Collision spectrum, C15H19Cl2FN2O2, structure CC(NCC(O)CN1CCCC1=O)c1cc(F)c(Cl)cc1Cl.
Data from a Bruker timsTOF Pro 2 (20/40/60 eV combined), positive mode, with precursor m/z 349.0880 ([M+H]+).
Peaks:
349.0885;42%
190.9833;41%
170.9773;5%
159.1135;34%
156.0138;16%
155.0066;25%
142.0870;100%
141.1025;8%
136.0081;11%
135.0003;11%
120.0375;19%
119.0292;4%
99.0233;5%
98.0604;45%
86.0601;8%
70.0653;7%
Ion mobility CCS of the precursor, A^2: 176.0
